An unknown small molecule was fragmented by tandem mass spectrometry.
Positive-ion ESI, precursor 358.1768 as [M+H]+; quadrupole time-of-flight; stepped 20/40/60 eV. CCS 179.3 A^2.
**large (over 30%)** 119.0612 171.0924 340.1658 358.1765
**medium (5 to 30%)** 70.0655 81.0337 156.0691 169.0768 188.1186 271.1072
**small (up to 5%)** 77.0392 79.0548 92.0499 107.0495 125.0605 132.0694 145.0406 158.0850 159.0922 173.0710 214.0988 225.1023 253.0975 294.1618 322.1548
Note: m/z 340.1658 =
C19H22N3O3+
Give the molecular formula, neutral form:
C19H23N3O4
Functional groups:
carboxylic acid; amide; benzene ring; pyrrolidine; imidazole
Which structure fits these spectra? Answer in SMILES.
C1C(CCC(=O)O)OCC1C(=O)N1CCCC1c1nc2ccccc2[nH]1
